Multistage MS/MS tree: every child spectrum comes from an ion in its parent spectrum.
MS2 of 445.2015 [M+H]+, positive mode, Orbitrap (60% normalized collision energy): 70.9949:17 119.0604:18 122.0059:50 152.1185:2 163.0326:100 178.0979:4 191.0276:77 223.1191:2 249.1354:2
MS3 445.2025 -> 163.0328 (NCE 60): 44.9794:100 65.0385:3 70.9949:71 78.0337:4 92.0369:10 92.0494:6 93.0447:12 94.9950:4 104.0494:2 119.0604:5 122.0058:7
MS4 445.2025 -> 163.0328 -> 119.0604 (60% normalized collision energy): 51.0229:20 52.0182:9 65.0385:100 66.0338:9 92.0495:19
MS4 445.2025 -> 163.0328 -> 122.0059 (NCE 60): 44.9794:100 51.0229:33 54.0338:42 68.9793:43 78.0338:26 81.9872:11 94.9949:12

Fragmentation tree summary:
C21H29N6O3S+ -(C13H22N4O3)-> C8H7N2S+ -(CS)-> C7H7N2+
C21H29N6O3S+ -(C13H22N4O3)-> C8H7N2S+ -(C2H3N)-> C6H4NS+
{"formula": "C21H28N6O3S", "smiles": "CCn1c(C2CCN(C(=O)c3sc(-n4cccc4)nc3C)CC2)nn(CCOC)c1=O"}
